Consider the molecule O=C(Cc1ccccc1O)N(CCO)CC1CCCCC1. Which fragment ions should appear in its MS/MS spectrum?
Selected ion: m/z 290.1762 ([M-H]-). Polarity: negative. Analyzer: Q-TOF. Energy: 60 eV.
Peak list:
strong (>30%): 77.0398 107.0505 133.0300
medium (5-30%): 105.0347
weak (<5%): 106.0427
